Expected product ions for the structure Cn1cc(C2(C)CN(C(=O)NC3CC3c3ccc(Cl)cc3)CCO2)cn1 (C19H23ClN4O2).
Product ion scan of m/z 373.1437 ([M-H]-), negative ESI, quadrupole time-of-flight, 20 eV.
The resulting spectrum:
| 373.146 | 1.00 | C19H22ClN4O2-,
| 192.022 | 0.65 | C10H7ClNO-,
| 180.115 | 0.64 | C9H14N3O-,
| 150.103 | 0.23 | C8H12N3-,
| 166.041 | 0.23 |,
| 123.056 | 0.19 | C6H7N2O-
Ion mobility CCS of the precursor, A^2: 192.5
